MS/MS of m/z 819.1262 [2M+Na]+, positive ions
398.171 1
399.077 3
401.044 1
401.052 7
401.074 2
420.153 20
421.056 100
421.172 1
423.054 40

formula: C18H17ClF2N2O2S
instrument: Bruker timsTOF Pro 2
collision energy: 20/40/60 eV combined
ccs: 269.3
